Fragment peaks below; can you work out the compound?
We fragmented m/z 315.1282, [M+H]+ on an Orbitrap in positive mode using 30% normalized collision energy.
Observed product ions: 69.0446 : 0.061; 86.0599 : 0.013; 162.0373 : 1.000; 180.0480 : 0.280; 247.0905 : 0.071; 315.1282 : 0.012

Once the [M+H]+ adduct is accounted for, M = 315.1282 - 1.0073 = 314.1209 Da.
5 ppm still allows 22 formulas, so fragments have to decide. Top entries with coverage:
C13H19FN4O2S -1.1 ppm, 100%
C16H18N4OS +2.5 ppm, 100%
C14H23N2O2PS -2.7 ppm, 100%
Parsimony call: C16H18N4OS (+2.5 ppm, RDBE 10) beats C13H19FN4O2S, which covers the fragments equally but needs more heteroatom kinds.
Observed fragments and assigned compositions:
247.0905 C13H15N2OS+, loss of C3H4N2
180.0480 C9H10NOS+, loss of C7H9N3
162.0373 C9H8NS+, loss of C7H11N3O
69.0446 C3H5N2+, loss of C13H14N2OS
Bond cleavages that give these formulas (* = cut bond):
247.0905 *CCNC(=O)CC(c1ccsc1)n1cccc1
180.0480 *CCNC(=O)CC(*)c1ccsc1
162.0373 *C(c1ccsc1)n1cccc1
69.0446 *n1ccnc1
The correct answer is EiM08-39310, C16H18N4OS, SMILES O=C(CC(c1ccsc1)n1cccc1)NCCn1ccnc1.
